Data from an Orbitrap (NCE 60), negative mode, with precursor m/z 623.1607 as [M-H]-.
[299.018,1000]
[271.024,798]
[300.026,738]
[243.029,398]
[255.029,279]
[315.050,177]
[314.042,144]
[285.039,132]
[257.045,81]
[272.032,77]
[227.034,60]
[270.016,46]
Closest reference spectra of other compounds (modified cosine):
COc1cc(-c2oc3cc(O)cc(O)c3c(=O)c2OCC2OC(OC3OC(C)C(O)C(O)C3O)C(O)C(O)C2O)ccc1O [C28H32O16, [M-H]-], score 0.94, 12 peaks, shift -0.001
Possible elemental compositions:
C28H32O16 (-1.7 ppm), C27H39Cl2O10P (+3.5 ppm), C28H30Cl2N10OS (-3.5 ppm); 520 CHNOPSFCl formulas within 5 ppm
What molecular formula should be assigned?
C28H32O16
Into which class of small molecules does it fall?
Flavonoids / Flavonoid glycosides
Please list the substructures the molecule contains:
phenol, alcohol, methoxy, glycoside, benzene ring
Elucidated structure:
COc1cc(-c2oc3cc(O)cc(O)c3c(=O)c2OC2OC(COC3OC(C)C(O)C(O)C3O)C(O)C(O)C2O)ccc1O
What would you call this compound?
Narcissoside
What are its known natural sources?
Calendula officinalis, Ginkgo biloba, Artemisia capillaris and others
